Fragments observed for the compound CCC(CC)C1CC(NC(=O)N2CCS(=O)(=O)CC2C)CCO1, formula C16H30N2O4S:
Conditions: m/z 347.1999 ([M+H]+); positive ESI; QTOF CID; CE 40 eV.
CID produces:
176.038 = 0.147 / 150.059 = 1.000 / 142.122 = 0.119 / 114.056 = 0.134 / 109.101 = 0.154 / 95.086 = 0.361 / 81.070 = 0.207 / 70.065 = 0.132
